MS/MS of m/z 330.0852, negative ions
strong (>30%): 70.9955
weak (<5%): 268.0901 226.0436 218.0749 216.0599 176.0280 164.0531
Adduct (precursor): [M-H]-
MONOISOTOPIC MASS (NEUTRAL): 331.0925
What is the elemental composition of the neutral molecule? C15H17N5S2
Please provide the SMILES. Cc1nnsc1CNc1ncnc2sc3c(c12)CCC(C)C3
Which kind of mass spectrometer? Orbitrap ID-X
Which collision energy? NCE 60%
